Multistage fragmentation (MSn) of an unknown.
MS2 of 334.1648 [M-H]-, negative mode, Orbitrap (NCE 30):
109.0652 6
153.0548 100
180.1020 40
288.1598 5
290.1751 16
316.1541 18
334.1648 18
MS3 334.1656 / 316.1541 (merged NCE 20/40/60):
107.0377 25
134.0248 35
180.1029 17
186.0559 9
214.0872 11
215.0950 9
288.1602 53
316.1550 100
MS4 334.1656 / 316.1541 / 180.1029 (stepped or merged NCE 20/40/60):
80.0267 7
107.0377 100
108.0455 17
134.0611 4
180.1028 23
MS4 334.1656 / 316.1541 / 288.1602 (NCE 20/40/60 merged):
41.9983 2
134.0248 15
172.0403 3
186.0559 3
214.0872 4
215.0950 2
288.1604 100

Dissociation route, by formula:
C18H24NO5-, minus H2O gives C18H22NO4-, minus C8H8O2 gives C10H14NO2-
C18H24NO5-, minus H2O gives C18H22NO4-, minus CO gives C17H22NO3-
{"formula": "C18H25NO5", "smiles": "CCOCCOc1cccc(NC(=O)C2CCCCC2C(=O)O)c1", "name": "2-{[3-(2-ethoxyethoxy)anilino]carbonyl}cyclohexanecarboxylic acid"}
